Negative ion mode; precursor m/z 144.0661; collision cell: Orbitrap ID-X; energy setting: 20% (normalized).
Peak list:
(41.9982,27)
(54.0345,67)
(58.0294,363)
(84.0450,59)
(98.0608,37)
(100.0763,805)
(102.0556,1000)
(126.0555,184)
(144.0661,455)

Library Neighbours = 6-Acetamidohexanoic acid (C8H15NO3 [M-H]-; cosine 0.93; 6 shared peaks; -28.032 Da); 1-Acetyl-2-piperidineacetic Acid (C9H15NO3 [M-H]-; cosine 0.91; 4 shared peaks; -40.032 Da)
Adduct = [M-H]-
Candidate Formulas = C6H11NO3 (-3.6 ppm)
Formula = C6H11NO3
Diagnostic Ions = 41.9982 = cyanate
Class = Amino acids, peptides, and analogues
Groups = carboxylic acid; amide
Smiles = CC(=O)NCCCC(=O)O
Name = 4-Acetamidobutyric acid
Main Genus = Homo
